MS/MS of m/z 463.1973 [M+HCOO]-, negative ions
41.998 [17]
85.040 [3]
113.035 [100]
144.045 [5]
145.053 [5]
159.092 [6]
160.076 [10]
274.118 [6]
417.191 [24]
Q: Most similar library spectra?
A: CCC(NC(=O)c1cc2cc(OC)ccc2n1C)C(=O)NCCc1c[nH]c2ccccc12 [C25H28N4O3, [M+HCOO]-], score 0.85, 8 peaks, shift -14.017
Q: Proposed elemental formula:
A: C24H26N4O3
Q: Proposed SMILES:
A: COc1ccc2c(c1)cc(C(=O)NC(C)C(=O)NCCc1c[nH]c3ccccc13)n2C
Q: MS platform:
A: Orbitrap ID-X, MSn scans merged into one pseudo-MS2
Q: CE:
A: merged NCE 15/20/40/60
